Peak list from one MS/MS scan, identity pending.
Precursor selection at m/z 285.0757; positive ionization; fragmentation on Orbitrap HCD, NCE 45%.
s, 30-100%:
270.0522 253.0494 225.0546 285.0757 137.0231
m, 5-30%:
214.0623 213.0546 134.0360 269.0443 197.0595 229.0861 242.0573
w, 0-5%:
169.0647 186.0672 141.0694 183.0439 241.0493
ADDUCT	[M+H]+
NEUTRAL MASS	284.0685
NEUTRAL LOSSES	CH3 (a methyl radical) to 270.0522, CH4O (methanol) to 253.0494
FORMULA	C16H12O5
RDBE	11
NP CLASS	Shikimates and Phenylpropanoids; Isoflavonoids; Isoflavones
GROUPS	phenol, methoxy, benzene ring
SMILES	COc1cc(-c2coc3cc(O)ccc3c2=O)ccc1O
NAME	3'-Methoxydaidzein
MAIN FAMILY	Fabaceae
